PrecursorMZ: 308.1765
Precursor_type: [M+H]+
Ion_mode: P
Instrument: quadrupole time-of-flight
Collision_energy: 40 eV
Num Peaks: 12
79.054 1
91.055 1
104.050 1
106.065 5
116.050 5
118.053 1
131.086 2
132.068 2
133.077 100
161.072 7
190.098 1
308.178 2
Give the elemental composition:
C19H21N3O
Q: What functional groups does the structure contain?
amide, secondary amine, benzene ring, pyridine, pyrrolidine
Canonical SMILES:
O=C(c1ccc2c(n1)CNCC2)N1CCC(c2ccccc2)C1
